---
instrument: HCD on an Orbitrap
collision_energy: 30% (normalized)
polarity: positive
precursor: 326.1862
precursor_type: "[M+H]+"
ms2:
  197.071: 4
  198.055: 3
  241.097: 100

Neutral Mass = 325.1790
Candidate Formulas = C19H23N3O2 (-0.3 ppm), C10H25FN7O2P (-0.7 ppm), C16H24FN3O3 (-3.8 ppm); 13 CHNOPSFCl formulas within 5 ppm
Formula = C19H23N3O2
Precursor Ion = C19H24N3O2+
Fragments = 241.097 C14H13N2O2+; 198.055 C12H8NO2+; 197.071 C12H9N2O+
Smiles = CCN(CCNC(=O)c1ccc(-c2ccccc2)[nH]c1=O)C1CC1
